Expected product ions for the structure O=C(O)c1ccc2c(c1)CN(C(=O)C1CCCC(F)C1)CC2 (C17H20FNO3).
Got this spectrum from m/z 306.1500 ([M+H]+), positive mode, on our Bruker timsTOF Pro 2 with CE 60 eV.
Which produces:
{"mass_to_charge": [115.055,142.065,81.071,91.054,79.055,116.052,117.071,140.050], "I": [100,71,40,30,27,26,23,15], "ann": ["C9H7+","C10H8N+","C6H9+","C7H7+","","C5H7FNO+","C6H10FO+","C10H6N+"]}
